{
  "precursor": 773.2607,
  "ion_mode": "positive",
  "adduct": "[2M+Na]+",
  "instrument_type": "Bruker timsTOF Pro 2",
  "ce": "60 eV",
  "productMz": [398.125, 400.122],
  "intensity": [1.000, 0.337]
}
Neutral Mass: 375.1350
Formula: C19H22ClN3O3
